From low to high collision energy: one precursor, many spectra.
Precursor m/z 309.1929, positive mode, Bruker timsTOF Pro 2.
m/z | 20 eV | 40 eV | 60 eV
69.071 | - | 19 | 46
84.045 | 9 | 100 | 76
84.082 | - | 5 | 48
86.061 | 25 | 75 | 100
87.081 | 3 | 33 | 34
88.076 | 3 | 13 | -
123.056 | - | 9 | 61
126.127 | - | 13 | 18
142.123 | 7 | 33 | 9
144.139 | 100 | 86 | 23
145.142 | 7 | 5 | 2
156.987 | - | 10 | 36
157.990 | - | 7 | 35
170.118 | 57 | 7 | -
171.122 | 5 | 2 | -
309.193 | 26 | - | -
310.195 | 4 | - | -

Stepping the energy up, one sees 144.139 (C8H18NO+) lose its lead to 86.061 (C4H8NO+).
adduct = [M+H]+
formula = C15H24N4O3
smiles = o1nc(CNC(=O)N2CCCOC(C(C)C)C2)nc1C1CC1
